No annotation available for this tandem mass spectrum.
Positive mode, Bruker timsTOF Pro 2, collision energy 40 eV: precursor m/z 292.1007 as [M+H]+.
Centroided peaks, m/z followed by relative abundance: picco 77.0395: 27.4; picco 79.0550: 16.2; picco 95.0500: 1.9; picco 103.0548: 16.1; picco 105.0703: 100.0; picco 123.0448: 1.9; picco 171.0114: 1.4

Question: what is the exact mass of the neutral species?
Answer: 291.0929
Question: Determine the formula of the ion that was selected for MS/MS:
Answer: C15H18NO3S+
Question: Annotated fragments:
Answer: 105.0703 C8H9+, 79.0550 C6H7+, 77.0395 C6H5+
Question: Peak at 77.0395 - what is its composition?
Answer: C6H5+
Question: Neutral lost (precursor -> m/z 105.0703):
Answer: C7H9NO3S
Question: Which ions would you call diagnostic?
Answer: 77.0395 = phenyl
Question: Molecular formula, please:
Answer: C15H17NO3S
Question: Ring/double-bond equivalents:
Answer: 8
Question: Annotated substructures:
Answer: methoxy, sulfonamide, benzene ring
Question: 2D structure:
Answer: COc1ccccc1S(=O)(=O)NCCc1ccccc1
